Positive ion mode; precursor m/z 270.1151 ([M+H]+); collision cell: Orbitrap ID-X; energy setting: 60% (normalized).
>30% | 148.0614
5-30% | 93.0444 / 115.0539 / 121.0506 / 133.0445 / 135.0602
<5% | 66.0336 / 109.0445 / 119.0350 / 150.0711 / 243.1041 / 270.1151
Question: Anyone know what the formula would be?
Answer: C14H12FN5
Question: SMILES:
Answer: Fc1cccc2c1CN(c1ncnc3[nH]ncc13)CC2
Question: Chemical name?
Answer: 8-fluoro-2-{1H-pyrazolo[3,4-d]pyrimidin-4-yl}-1,2,3,4-tetrahydroisoquinoline
